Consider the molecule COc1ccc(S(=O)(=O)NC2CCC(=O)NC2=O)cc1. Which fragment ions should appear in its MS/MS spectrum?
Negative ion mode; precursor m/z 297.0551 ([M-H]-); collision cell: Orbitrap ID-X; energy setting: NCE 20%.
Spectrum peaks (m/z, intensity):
#1 Mz: 171.0115 | abundance: 84
#2 Mz: 186.0223 | abundance: 22
#3 Mz: 226.0537 | abundance: 3
#4 Mz: 269.0594 | abundance: 7
#5 Mz: 270.0436 | abundance: 16
#6 Mz: 297.0543 | abundance: 100
